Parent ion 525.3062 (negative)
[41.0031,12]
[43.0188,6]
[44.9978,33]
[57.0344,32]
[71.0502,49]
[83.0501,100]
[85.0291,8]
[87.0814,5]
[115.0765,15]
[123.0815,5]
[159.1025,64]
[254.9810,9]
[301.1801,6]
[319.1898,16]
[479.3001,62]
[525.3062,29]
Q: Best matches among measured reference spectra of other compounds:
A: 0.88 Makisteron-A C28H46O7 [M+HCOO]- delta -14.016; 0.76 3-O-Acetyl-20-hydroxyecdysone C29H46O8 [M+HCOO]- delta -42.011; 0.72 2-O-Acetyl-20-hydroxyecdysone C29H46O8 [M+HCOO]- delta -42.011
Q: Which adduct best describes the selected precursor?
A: [M+HCOO]-
Q: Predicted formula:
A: C27H44O7
Q: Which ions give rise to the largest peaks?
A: 479.3001 C27H43O7-, 159.1025 C8H15O3-, 83.0501 C5H7O-, 71.0502 C4H7O-, 57.0344 C3H5O-
Q: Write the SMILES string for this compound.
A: CC(C)(O)CCC(O)C(C)(O)C1CCC2(O)C3=CC(=O)C4CC(O)C(O)CC4(C)C3CCC12C
Q: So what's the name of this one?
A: 20-HYDROXYECDYSONE
Q: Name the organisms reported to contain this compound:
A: Rhaponticum carthamoides, Ajuga reptans, Rhaponticum integrifolium, Spinacia oleracea, among others
Q: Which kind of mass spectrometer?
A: Orbitrap ID-X, MSn scans merged into one pseudo-MS2
Q: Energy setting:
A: merged NCE 20/30/40/60
